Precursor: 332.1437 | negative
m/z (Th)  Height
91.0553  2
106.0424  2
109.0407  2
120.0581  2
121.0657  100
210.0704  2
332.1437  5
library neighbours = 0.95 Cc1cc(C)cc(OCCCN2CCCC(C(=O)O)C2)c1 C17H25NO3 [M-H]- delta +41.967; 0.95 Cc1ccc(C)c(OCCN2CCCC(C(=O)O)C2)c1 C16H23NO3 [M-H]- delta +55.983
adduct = [M-H]-
neutral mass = 333.1511
formula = C17H23N3O2S
rdbe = 8
smiles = Cc1ccc(OCCCC(=O)Nc2nnc(C(C)C)s2)c(C)c1
instrument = Orbitrap ID-X, MSn scans merged into one pseudo-MS2
collision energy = stepped or merged NCE 15/20/40/60
